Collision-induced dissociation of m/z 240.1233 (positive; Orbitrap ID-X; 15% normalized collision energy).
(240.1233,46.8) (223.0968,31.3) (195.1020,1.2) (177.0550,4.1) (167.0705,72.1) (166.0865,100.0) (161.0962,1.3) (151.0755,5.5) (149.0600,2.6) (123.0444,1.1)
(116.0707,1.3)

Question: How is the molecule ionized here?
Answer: [M+H]+
Question: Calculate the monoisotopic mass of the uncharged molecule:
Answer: 239.1158
Question: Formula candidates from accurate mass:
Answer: C12H17NO4 (+1.1 ppm), C10H19F2NOS (+2.0 ppm), C9H18FNO5 (-3.7 ppm), C13H13N5 (-4.5 ppm); 5 CHNOPSFCl formulas within 5 ppm
Question: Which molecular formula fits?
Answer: C12H17NO4
Question: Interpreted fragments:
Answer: 223.0968 C12H15O4+; 177.0550 C10H9O3+; 167.0705 C9H11O3+; 166.0865 C9H12NO2+; 151.0755 C9H11O2+
Question: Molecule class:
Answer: Benzenoids > Benzene and substituted derivatives > Phenethylamines
Question: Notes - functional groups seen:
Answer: ester; phenol; primary amine; benzene ring
Question: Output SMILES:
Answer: CCOC(=O)C(C)(N)Cc1ccc(O)c(O)c1
Question: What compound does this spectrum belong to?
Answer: Methyldopate
